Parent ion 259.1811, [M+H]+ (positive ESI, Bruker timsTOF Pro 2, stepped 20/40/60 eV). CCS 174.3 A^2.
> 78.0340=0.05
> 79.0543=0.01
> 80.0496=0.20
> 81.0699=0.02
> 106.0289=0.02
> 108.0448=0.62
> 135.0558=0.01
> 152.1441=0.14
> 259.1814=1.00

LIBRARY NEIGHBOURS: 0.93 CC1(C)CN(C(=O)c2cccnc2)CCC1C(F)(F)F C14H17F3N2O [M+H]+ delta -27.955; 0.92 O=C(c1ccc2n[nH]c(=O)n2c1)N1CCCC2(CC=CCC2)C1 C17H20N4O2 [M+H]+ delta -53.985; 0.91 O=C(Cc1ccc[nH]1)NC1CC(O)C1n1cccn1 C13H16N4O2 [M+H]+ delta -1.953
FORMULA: C16H22N2O
GROUPS: amide; pyridine; pyrrolidine
SMILES: C1C(CC2CCCC2)CCN1C(=O)c1cccnc1
